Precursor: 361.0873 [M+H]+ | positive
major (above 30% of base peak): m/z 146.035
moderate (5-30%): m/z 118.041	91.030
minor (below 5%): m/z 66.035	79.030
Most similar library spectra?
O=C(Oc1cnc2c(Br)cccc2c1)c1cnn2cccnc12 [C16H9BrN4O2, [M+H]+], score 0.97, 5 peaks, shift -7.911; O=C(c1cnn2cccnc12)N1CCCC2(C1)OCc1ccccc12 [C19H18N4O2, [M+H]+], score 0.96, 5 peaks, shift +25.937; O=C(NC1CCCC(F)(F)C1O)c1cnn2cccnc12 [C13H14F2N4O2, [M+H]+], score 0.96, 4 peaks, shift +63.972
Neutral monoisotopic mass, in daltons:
360.0789
Which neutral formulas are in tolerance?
C13H23F2O3PS2 (+1.6 ppm), C17H14ClFN4O2 (+3.0 ppm), C10H11ClF2N10O (+7.3 ppm); 133 CHNOPSFCl formulas within 10 ppm
Which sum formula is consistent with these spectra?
C17H14ClFN4O2
What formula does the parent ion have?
C17H15ClFN4O2+
Write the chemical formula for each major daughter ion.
146.035 C7H4N3O+
Loss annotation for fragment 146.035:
C10H11ClFNO
What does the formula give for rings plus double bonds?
12
What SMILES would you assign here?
O=C(c1cnn2cccnc12)N1CCOC(c2ccc(F)cc2Cl)C1
MS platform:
Bruker timsTOF Pro 2
Collision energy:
60 eV
CCS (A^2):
178.2
